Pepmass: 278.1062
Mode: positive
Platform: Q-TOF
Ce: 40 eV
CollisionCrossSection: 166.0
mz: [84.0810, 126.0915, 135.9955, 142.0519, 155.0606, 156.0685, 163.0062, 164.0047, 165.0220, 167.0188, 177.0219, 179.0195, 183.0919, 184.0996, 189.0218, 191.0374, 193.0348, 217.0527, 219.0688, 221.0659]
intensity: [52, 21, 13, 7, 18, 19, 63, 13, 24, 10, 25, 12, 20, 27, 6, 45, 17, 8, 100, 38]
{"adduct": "[M+H]+", "formula": "C14H16ClN3O", "name": "N-[1-(3-chloro-4-cyanophenyl)piperidin-3-yl]acetamide", "smiles": "CC(=O)NC1CCCN(c2ccc(C#N)c(Cl)c2)C1"}
